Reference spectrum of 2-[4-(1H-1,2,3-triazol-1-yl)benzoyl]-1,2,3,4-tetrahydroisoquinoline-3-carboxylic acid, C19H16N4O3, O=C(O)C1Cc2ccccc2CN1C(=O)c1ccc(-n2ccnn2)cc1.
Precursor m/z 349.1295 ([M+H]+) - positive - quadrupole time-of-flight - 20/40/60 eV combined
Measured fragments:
S (>30%): m/z 349.1301 [C19H17N4O3+]; 190.0617
M (5-30%): m/z 305.1402 [C18H17N4O+]; 145.0639 [C10H9O+]; 144.0454 [C9H6NO+]; 116.0512 [C8H6N+]; 201.0774 [C10H9N4O+]; 91.0547 [C7H7+]; 142.0653 [C10H8N+]; 132.0811 [C9H10N+]; 115.0547 [C9H7+]; 174.0665 [C9H8N3O+]; 117.0574 [C8H7N+]; 172.0515 [C9H6N3O+]; 89.0392 [C7H5+]
W (<5%): m/z 130.0656 [C9H8N+]
